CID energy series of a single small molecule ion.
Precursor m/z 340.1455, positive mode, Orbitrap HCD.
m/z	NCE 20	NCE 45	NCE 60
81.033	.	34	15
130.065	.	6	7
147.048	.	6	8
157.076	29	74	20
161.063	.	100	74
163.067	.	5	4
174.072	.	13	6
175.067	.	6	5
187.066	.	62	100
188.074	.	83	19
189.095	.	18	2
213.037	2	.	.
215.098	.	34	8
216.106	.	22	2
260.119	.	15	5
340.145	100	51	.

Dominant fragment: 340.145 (C19H19FN3O2+) at low energy, 187.066 (C11H8FN2+) at high energy.
Q: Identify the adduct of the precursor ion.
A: [M+H]+
Q: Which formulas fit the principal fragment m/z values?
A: 260.119 C14H15FN3O+, 216.106 C13H13FN2+, 215.098 C13H12FN2+, 188.074 C11H9FN2+, 187.066 C11H8FN2+, 174.072 C11H9FN+, 157.076 C10H9N2+, 81.033 C5H5O+
Q: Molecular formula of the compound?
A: C19H18FN3O2
Q: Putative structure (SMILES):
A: c12nccc(N3CCCC3C(=O)NCc3ccco3)c1cccc2F
